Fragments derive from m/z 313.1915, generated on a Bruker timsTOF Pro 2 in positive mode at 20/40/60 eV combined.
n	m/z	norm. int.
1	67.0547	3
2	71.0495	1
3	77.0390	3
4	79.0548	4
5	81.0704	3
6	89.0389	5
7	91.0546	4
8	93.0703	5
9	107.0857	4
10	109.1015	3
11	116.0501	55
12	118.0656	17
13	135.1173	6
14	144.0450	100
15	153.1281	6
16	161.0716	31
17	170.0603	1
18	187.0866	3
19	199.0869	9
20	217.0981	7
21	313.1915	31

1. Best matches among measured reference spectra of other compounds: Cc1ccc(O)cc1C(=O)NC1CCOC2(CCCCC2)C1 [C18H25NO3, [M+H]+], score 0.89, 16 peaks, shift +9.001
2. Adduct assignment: [M+H]+
3. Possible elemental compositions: C11H26ClFN6O (+0.5 ppm), C19H24N2O2 (+1.4 ppm), C12H21FN8O (+6.4 ppm); 25 CHNOPSFCl formulas within 10 ppm
4. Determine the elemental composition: C19H24N2O2
5. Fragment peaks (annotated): 161.0716 C9H9N2O+; 144.0450 C9H6NO+; 116.0501 C8H6N+
6. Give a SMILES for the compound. c1c[nH]c2cccc(C(=O)NC3CCOC4(CCCCC4)C3)c12
